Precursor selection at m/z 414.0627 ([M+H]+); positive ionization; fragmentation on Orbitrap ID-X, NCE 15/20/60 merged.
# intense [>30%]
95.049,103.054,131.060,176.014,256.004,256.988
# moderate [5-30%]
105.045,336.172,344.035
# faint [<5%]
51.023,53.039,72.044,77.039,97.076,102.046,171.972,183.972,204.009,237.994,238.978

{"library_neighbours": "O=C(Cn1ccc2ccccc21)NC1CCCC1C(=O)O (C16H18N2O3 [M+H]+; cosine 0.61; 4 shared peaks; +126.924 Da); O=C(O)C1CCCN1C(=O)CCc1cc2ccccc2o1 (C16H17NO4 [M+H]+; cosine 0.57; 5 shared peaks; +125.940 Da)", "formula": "C18H13Cl2N7O", "groups": "amide; benzene ring; pyrazole; aryl chloride", "smiles": "O=C(NC(c1ccccc1)c1nn[nH]n1)c1ccn(-c2ccc(Cl)cc2Cl)n1"}
